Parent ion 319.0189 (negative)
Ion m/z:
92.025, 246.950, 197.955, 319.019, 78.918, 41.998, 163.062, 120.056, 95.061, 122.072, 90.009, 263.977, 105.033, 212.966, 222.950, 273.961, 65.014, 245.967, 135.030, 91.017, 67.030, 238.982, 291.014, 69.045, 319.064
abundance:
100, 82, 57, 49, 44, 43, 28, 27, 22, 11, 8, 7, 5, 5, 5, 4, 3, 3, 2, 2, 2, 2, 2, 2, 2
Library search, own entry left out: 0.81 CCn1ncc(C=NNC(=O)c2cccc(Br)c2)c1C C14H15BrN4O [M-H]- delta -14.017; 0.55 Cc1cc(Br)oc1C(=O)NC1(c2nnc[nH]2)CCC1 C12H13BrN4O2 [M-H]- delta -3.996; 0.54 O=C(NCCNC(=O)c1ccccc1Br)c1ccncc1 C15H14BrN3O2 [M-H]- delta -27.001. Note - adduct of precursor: [M-H]-. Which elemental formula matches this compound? C13H13BrN4O. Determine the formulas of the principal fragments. 197.955 C7H5BrNO-; 163.062 C7H7N4O-; 92.025 C4H2N3-; 78.918 Br-; 41.998 CNO-. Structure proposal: CCn1cc(C=NNC(=O)c2ccc(Br)cc2)cn1. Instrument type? Orbitrap ID-X. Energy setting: NCE 30%.
